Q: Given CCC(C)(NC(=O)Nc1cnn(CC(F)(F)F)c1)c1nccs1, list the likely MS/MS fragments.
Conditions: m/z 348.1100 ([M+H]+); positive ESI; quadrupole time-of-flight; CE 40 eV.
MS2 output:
masses = [98.0062, 112.0216, 125.0297, 140.0532, 142.0489];
heights = [10, 3, 5, 100, 5];
CCS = 172.0
